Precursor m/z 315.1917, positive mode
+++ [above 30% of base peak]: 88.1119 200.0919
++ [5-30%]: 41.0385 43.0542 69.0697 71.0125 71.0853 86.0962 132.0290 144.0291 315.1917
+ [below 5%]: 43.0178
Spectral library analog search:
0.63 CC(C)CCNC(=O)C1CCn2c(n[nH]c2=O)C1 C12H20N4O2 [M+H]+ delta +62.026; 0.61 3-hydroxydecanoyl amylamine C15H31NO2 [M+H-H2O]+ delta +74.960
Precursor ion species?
[M+H]+
Suggest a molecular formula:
C15H26N2O5
Can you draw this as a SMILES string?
CC(C)CCNC(=O)C(CC(C)C)NC(=O)C1OC1C(=O)O
Which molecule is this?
e-64c
MS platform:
Orbitrap ID-X
Which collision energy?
stepped or merged NCE 20/30/60
